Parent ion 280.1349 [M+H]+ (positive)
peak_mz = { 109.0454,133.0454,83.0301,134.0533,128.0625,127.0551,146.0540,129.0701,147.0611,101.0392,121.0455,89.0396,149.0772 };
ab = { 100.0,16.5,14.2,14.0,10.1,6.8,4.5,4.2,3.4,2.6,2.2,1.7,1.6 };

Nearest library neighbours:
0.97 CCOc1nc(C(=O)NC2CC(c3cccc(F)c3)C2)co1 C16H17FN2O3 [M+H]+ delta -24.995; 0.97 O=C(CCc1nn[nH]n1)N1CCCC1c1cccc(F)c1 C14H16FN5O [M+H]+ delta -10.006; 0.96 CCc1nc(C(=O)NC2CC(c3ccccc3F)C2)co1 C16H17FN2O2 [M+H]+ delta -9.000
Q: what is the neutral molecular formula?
C15H18FNO3
Molecular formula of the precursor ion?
C15H19FNO3+
Functional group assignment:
amide, alcohol, benzene ring, aryl fluoride
Best-matching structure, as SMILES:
C1(NC(=O)C2(O)CCOC2)CC(c2ccccc2F)C1
Name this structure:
3-hydroxy-N-[(1r,3r)-3-(2-fluorophenyl)cyclobutyl]oxolane-3-carboxamide
Instrument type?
Bruker timsTOF Pro 2
Energy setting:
60 eV
Collision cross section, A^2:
168.8
